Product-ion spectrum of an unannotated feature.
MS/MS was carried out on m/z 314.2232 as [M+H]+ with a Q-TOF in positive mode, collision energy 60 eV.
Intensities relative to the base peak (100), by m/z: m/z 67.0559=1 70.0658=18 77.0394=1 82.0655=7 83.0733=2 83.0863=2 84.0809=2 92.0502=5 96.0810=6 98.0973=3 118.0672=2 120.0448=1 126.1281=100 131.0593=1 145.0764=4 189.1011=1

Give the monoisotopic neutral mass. 313.2154. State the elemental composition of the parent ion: C19H28N3O+. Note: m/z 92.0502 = C6H6N+. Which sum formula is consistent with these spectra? C19H27N3O. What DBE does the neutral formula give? 8. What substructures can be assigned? tertiary amine; aniline nitrogen; benzene ring; piperidine. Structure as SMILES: Cc1nc(-c2cccc(NC(C)C3CCN(C)CC3)c2)oc1C. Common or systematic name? 3-(4,5-dimethyl-1,3-oxazol-2-yl)-N-[1-(1-methylpiperidin-4-yl)ethyl]aniline.
